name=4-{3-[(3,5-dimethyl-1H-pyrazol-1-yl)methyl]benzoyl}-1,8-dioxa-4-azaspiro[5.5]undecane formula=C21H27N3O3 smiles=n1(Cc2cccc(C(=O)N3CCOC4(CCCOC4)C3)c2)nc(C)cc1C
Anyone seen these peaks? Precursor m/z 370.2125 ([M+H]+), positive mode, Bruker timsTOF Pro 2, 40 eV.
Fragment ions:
LARGE (over 30%): 119.0495 [C8H7O+], 213.1028 [C13H13N2O+]
MEDIUM (5 to 30%): 91.0542 [C7H7+], 97.0649 [C6H9O+], 162.0919 [C10H12NO+], 185.1076 [C12H13N2+], 274.1438 [C16H20NO3+]
SMALL (up to 5%): 79.0543 [C6H7+], 95.0495 [C6H7O+], 138.0914 [C8H12NO+], 140.1074 [C8H14NO+], 163.0759, 172.0764 [C11H10NO+], 190.0868 [C11H12NO2+], 256.1335 [C16H18NO2+], 286.1541 [C16H20N3O2+], 370.2131 [C21H28N3O3+]
